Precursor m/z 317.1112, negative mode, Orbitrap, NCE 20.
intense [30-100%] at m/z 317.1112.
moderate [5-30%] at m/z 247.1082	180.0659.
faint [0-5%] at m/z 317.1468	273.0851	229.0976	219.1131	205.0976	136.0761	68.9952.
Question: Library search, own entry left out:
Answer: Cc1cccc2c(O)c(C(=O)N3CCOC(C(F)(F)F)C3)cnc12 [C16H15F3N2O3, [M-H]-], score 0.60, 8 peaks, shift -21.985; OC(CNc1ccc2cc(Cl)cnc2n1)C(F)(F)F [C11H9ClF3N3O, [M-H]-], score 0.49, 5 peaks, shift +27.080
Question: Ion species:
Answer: [M-H]-
Question: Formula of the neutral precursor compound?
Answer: C14H17F3N2O3
Question: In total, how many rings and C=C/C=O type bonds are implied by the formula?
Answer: 6
Question: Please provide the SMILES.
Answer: CC(C)c1ccc(C(=O)N2CCOC(C(F)(F)F)C2)c(=O)[nH]1
